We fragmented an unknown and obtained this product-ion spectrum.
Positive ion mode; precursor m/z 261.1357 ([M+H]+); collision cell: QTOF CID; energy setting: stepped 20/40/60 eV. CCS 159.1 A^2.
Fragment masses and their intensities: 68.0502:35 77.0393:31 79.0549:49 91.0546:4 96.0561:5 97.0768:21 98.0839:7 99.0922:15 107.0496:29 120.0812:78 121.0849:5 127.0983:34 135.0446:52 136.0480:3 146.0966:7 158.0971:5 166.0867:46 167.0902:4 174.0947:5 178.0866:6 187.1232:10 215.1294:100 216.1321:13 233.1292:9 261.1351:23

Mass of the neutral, [M+H]+ basis: 261.1357 - 1.0073 = 260.1284 Da
A 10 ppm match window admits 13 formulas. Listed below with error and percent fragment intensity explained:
C10H17FN4O3 -0.2 ppm, 65%
C13H16N4O2 +4.2 ppm, 95%
C8H14F2N8 -9.7 ppm, 70%
m/z 135.0446: C8H7O2+ (C13H16N4O2); unassigned (C8H14F2N8).
Top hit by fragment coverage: C13H16N4O2 [+4.2 ppm, RDBE 8]
Annotated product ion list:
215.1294 C12H15N4+, loss of formic acid (or H2O + CO) (CH2O2)
166.0867 C9H12NO2+, loss of C4H5N3
135.0446 C8H7O2+, loss of C5H10N4
127.0983 C5H11N4+, loss of C8H6O2
120.0812 C8H10N+, loss of C5H7N3O2
107.0496 C7H7O+, loss of C6H10N4O
79.0549 C6H7+, loss of C7H10N4O2
77.0393 C6H5+, loss of C7H12N4O2; phenyl
68.0502 C4H6N+, loss of C9H11N3O2
ID: c1(C(C(=O)O)N(C)Cc2cn(C)nn2)ccccc1  FORMULA: C13H16N4O2
